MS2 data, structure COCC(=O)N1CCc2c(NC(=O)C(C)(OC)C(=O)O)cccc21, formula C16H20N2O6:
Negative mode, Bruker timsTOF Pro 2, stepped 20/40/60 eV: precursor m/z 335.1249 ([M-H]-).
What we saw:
205.097 100
276.101 13
276.116 25
277.113 19
291.132 84
